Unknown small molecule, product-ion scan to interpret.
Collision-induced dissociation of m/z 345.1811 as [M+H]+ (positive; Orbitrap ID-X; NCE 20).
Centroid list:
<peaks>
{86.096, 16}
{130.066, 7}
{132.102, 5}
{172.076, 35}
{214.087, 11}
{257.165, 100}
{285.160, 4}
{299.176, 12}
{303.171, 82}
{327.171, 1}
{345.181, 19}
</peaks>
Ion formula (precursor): C19H25N2O4+
Top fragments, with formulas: 303.171 C17H23N2O3+, 299.176 C18H23N2O2+, 257.165 C16H21N2O+, 214.087 C13H12NO2+, 172.076 C11H10NO+, 132.102 C6H14NO2+, 130.066 C9H8N+, 86.096 C5H12N+
Determine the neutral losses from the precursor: CH2O2 (formic acid (or H2O + CO)) to 299.176
Molecular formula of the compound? C19H24N2O4
How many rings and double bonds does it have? 9
Class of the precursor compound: Amino acids, peptides, and analogues
Candidate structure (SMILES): CC(=O)c1cn(CCC(=O)NC(CC(C)C)C(=O)O)c2ccccc12
